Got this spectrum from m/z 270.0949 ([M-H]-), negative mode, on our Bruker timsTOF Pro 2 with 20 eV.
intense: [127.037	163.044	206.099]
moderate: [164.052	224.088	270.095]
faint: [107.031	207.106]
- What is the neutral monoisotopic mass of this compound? 271.1020
- What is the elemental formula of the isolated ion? C13H14F2NO3-
- Base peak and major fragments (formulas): 224.088 C12H12F2NO-; 207.106 C12H14FNO-; 206.099 C12H13FNO-; 164.052 C9H7FNO-; 163.044 C9H6FNO-; 127.037 C7H5F2-
- Annotation, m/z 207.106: C12H14FNO-
- Which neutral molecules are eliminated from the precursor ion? CH2O2 (formic acid (or H2O + CO)) to 224.088
- Formula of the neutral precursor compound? C13H15F2NO3
- Sum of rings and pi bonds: 6
- Which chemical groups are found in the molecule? carboxylic acid; amide; benzene ring; aryl fluoride
- What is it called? 2-[1-(2,5-difluoro-4-methylphenyl)-N-propylformamido]acetic acid
- Assigned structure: CCCN(CC(=O)O)C(=O)c1cc(F)c(C)cc1F
